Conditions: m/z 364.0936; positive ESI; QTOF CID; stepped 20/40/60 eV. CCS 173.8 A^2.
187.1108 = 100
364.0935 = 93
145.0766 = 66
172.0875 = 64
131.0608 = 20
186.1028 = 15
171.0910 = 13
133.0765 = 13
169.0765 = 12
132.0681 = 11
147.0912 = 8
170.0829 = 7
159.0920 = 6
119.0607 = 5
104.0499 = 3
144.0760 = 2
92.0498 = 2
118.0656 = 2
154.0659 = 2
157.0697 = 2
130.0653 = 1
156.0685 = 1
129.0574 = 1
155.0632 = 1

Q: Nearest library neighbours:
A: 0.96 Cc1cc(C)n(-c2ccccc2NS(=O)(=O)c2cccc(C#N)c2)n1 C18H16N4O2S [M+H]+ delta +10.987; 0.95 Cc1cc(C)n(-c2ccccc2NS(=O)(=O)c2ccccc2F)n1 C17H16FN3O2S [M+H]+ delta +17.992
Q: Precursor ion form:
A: [M+H]+
Q: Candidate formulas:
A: C18H19FNO2PS (+1.4 ppm), C17H15F2N3O2S (+2.8 ppm), C16H17ClF3NO3 (+3.9 ppm), C10H19ClFN3O8 (+5.1 ppm), C12H20ClF2NO7 (-9.1 ppm); 114 CHNOPSFCl formulas within 10 ppm
Q: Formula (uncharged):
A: C17H15F2N3O2S
Q: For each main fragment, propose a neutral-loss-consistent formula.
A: 186.1028 C11H12N3+; 172.0875 C10H10N3+; 171.0910 C11H11N2+; 169.0765 C11H9N2+; 159.0920 C10H11N2+
Q: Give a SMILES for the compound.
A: Cc1cc(C)n(-c2ccccc2NS(=O)(=O)c2cc(F)ccc2F)n1
